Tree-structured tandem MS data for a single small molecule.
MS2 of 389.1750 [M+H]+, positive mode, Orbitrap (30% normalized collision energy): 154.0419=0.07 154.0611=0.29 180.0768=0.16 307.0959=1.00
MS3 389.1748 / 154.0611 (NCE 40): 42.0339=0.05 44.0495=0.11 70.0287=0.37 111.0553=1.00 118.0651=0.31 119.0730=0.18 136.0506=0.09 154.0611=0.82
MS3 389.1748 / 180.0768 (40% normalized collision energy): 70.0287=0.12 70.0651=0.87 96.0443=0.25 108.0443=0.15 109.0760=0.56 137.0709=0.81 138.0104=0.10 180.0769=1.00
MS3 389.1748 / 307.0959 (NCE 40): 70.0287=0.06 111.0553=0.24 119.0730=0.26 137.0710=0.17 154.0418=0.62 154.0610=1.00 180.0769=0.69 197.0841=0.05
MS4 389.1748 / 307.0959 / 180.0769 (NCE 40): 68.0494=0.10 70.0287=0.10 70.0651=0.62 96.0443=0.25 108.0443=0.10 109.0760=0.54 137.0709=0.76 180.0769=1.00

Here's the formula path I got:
C20H26ClN4O2+, minus C14H18ClN gives C6H8N3O2+
C20H26ClN4O2+, minus C12H16ClN gives C8H10N3O2+
C20H26ClN4O2+, minus C6H10 gives C14H16ClN4O2+, minus C6H6ClN gives C8H10N3O2+
Molecular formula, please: C20H25ClN4O2. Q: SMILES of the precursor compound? C1(n2c(=O)cc(N3CCN(c4cccc(Cl)c4)CC3)[nH]c2=O)CCCCC1.
